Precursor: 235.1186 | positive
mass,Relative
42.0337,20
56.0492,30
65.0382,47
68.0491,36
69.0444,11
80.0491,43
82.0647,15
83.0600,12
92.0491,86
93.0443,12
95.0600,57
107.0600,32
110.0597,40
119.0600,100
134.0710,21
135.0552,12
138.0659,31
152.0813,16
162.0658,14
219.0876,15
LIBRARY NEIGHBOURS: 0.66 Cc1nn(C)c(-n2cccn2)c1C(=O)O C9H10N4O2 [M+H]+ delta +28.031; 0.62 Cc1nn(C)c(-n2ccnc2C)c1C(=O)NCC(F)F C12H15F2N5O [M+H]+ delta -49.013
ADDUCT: [M+H]+
NEUTRAL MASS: 234.1117
CANDIDATE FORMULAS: C11H22OS2 (+0.5 ppm), C11H14N4O2 (-1.5 ppm), C6H15ClN8 (+2.2 ppm), C10H18O6 (+4.2 ppm); 5 CHNOPSFCl formulas within 5 ppm
FORMULA: C11H14N4O2
FRAGMENTS: 219.0876 C10H11N4O2+, 107.0600 C6H7N2+, 95.0600 C5H7N2+, 93.0443 C5H5N2+, 80.0491 C5H6N+
SMILES: n1(-c2c(C(=O)O)c(C)nn2C)ccnc1CC
INSTRUMENT: Orbitrap ID-X
COLLISION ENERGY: NCE 60
